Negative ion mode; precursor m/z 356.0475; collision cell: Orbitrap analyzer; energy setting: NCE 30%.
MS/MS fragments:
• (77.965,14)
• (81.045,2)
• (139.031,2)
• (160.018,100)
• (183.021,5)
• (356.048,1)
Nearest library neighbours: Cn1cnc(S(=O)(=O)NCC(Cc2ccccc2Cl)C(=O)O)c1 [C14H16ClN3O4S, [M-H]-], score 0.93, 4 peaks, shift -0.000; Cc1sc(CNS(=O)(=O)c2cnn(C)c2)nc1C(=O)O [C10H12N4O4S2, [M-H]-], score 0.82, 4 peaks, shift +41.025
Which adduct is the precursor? [M-H]-
Possible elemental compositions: C12H18ClF2N3OS2 (0.0 ppm), C14H16ClN3O4S (-0.6 ppm), C16H7N9S (+0.7 ppm), C12H18ClFNO6P (+1.0 ppm), C9H11ClF3N7O3 (-4.5 ppm); 67 CHNOPSFCl formulas within 5 ppm
Anyone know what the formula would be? C14H16ClN3O4S
SMILES: Cn1cc(S(=O)(=O)NCC(Cc2cccc(Cl)c2)C(=O)O)cn1
